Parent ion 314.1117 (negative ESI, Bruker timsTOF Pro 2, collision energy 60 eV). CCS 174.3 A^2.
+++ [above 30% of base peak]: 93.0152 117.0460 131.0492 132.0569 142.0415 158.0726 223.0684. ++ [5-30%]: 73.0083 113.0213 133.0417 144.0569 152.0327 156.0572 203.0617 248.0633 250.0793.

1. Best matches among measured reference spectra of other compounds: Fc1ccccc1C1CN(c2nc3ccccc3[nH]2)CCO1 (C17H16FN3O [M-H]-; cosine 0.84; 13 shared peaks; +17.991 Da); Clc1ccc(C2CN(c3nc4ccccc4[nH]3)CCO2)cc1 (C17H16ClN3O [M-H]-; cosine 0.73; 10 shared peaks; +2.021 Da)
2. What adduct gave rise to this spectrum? [M-H]-
3. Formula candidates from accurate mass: C17H15F2N3O (+2.1 ppm), C11H18ClN7O2 (-6.6 ppm), C12H21F3NO3P (-6.8 ppm), C13H24Cl2FNO2 (+6.9 ppm), C13H21ClF3NO2 (-7.3 ppm); 42 CHNOPSFCl formulas within 10 ppm
4. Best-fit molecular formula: C17H15F2N3O
5. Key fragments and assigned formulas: 142.0415 C8H4N3-; 132.0569 C7H6N3-; 131.0492 C9H7O-
6. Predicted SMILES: Fc1ccc(C2CN(c3nc4ccccc4[nH]3)CCO2)c(F)c1
